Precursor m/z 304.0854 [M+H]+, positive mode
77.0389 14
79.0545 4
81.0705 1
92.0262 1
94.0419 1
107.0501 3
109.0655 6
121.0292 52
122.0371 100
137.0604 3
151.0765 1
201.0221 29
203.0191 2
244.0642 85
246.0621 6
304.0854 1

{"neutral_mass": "303.0777", "candidate_formulas": "C12H17NO6S (+1.5 ppm), C13H19ClNO3P (-3.2 ppm), C10H14ClF4N3O (+6.5 ppm), C11H18N3O3PS (-8.3 ppm); 50 CHNOPSFCl formulas within 10 ppm", "formula": "C12H17NO6S", "diagnostic_ions": "77.0389 = phenyl", "smiles": "c1cc(OC)c(OC)c(S(=O)(=O)N(C)CCC(=O)O)c1", "instrument": "Bruker timsTOF Pro 2", "collision_energy": "20/40/60 eV combined", "ccs": "158.2"}
